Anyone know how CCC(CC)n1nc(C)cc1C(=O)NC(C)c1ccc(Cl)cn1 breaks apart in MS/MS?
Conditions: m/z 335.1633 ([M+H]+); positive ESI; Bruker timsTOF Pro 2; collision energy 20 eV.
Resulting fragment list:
S (over 30%): [140.027 [C7H7ClN+]	265.086 [C12H14ClN4O+]]
M (5 to 30%): [109.041	126.067 [C5H8N3O+]	179.119	247.076 [C12H12ClN4+]	335.165 [C17H24ClN4O+]]
W (up to 5%): [248.066]
Ion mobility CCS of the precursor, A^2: 186.3
